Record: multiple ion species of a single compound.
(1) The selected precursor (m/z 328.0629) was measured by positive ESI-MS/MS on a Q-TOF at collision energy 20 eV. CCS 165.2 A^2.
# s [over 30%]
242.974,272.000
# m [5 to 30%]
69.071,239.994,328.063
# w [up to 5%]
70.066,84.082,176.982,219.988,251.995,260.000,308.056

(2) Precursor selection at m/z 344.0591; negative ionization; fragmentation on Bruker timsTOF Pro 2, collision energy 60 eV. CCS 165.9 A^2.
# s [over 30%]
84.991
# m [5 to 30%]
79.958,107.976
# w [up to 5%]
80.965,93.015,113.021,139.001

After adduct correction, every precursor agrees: 345.0662 from 328.0629 as [M+H-H2O]+; 345.0664 from 344.0591 as [M-H]-.
1. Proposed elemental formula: C12H15F4NO4S
2. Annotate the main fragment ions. from the [M+H-H2O]+ precursor, 272.000 C8H6F4NO3S+; 260.000 C7H6F4NO3S+; 242.974 C7H3F4O3S+; 239.994 C7H5F3NO3S+; 69.071 C5H9+
3. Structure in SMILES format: CCC(O)CCNS(=O)(=O)c1c(F)cccc1OC(F)(F)F
